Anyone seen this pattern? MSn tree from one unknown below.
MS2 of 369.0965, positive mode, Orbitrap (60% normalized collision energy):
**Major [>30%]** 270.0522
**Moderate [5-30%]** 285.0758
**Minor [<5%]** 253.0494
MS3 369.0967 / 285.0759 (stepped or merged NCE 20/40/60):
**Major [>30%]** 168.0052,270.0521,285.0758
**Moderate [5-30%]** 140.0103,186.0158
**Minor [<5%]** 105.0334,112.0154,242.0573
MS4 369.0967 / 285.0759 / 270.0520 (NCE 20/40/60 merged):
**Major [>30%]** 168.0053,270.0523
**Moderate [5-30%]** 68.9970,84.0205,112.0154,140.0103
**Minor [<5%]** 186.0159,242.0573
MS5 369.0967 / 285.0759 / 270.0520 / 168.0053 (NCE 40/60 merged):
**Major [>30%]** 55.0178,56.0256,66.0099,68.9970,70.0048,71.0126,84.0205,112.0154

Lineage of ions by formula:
C20H17O7+, minus C4H4O2 gives C16H13O5+, minus CH3 gives C15H10O5+
{"adduct": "[M+H]+", "formula": "C20H16O7", "name": "5,7-Diacetoxy-8-methoxyflavone", "smiles": "COc1c(OC(C)=O)cc(OC(C)=O)c2c(=O)cc(-c3ccccc3)oc12"}
